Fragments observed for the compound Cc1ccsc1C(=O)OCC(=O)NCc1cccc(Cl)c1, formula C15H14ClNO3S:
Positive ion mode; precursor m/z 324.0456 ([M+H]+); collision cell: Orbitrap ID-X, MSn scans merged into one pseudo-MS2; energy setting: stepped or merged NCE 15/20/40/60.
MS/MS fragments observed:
125.0053:100 53.0385:56 97.0105:17 44.9793:10 68.9792:3 183.0108:3
